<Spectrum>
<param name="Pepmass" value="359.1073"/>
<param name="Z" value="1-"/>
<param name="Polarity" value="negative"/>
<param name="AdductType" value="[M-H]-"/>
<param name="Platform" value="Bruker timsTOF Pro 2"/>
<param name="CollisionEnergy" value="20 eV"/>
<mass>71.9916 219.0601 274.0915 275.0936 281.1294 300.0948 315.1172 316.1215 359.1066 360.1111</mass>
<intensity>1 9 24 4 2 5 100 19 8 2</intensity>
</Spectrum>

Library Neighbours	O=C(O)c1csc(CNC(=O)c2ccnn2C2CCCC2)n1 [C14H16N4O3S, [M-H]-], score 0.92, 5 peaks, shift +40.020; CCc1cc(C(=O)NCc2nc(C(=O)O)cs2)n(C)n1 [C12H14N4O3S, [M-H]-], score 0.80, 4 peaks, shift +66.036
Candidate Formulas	C18H20N2O4S (+0.6 ppm), C19H16N6S (-3.2 ppm), C14H27F2O2PS2 (-3.4 ppm); 105 CHNOPSFCl formulas within 10 ppm
Formula	C18H20N2O4S
Smiles	COc1cccc(C2(C(=O)NCc3nc(C(=O)O)cs3)CCCC2)c1
